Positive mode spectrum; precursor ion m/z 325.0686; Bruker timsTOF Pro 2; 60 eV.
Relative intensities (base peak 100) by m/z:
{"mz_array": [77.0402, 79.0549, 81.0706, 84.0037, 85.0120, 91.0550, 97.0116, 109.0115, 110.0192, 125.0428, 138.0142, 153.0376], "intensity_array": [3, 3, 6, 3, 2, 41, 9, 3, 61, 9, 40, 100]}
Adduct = [M+H]+
Neutral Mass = 324.0602
Precursor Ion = C14H17N2O3S2+
Fragments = 153.0376 C8H9OS+; 138.0142 C7H6OS+; 110.0192 C6H6S+
Formula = C14H16N2O3S2
Rdbe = 8
Groups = carboxylic acid; amide; thiophene; thiazole
Smiles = CCc1sc(C(=O)NCc2nc(C(=O)O)c(C)s2)cc1C
